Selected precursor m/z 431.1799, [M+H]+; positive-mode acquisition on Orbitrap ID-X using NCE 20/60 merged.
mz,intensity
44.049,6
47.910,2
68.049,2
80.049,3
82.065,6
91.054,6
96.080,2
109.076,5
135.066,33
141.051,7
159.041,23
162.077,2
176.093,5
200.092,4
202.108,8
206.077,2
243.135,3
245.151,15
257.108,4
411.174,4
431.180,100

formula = C21H21F3N6O
groups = amide; aniline nitrogen; benzene ring; pyrrolidine; trifluoromethyl
smiles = Cc1nnc2ccc(N3CC4CN(C(=O)Cc5cccc(C(F)(F)F)c5)CC4C3)nn12
